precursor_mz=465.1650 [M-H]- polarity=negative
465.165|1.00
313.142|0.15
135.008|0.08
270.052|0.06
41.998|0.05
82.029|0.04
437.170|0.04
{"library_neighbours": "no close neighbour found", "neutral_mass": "466.1740", "candidate_formulas": "C29H23F5 (+0.6 ppm), C15H32FN2O11P (-1.1 ppm), C25H26N2O7 (-3.7 ppm); 141 CHNOPSFCl formulas within 5 ppm", "formula": "C25H26N2O7", "precursor_ion": "C25H25N2O7-", "fragments": "437.170 C24H25N2O6-, 270.052 C15H10O5-, 135.008 C7H3O3-, 82.029 C4H4NO-, 41.998 CNO-", "groups": "lactam, ketone, methoxy, benzene ring, furan", "smiles": "O(CCC(C)C)c1ccc(C2C(C(=O)c3ccco3)=C(O)C(=O)N2c2cc(C)on2)cc1OC", "instrument": "Orbitrap ID-X", "collision_energy": "20% (normalized)"}
